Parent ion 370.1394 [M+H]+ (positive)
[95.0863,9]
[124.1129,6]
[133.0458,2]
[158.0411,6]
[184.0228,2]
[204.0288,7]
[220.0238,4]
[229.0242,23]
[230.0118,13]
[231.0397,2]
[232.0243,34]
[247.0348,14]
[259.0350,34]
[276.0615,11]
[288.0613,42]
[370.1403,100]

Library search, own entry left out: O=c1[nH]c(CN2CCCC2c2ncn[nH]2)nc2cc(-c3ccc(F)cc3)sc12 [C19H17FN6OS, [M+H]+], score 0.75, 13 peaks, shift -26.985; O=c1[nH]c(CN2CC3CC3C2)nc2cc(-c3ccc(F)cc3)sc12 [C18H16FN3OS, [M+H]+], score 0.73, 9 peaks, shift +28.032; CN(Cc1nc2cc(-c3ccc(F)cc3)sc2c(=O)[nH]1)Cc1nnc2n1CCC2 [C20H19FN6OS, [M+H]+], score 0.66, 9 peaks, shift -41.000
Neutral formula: C20H20FN3OS
Peak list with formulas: 288.0613 C14H11FN3OS+, 259.0350 C13H8FN2OS+, 229.0242 C12H6FN2S+
Please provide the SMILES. O=c1[nH]c(CN2CC3CCCCC32)nc2cc(-c3ccc(F)cc3)sc12
Instrument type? Bruker timsTOF Pro 2
CE: 20/40/60 eV combined
Collision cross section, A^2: 191.9
